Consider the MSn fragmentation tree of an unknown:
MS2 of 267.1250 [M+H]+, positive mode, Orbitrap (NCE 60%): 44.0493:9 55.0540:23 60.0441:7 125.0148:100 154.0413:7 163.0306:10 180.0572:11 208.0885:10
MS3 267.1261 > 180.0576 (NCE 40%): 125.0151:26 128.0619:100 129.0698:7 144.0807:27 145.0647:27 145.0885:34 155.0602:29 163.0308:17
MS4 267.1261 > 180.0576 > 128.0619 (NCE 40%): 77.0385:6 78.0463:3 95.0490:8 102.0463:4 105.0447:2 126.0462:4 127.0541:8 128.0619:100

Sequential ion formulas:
C14H20ClN2O+ -(C4H9NO)-> C10H11ClN+ -(ClH3N)-> C10H8+
FORMULA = C14H19ClN2O
SMILES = C1C(Cc2ccc(Cl)cc2)NCCC1NC(C)=O
